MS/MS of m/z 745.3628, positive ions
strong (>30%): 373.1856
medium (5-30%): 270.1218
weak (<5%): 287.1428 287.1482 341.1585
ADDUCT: [2M+H]+
FORMULA: C17H23F3N4O2
GROUPS: amide, methoxy, pyrrolidine, pyrimidine, trifluoromethyl
SMILES: COCCC(=O)NC1CCC2CN(c3nccc(C(F)(F)F)n3)CC2C1
NAME: 3-methoxy-N-{2-[4-(trifluoromethyl)pyrimidin-2-yl]-octahydro-1H-isoindol-5-yl}propanamide
INSTRUMENT: Bruker timsTOF Pro 2
COLLISION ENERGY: 40 eV
CCS: 258.7
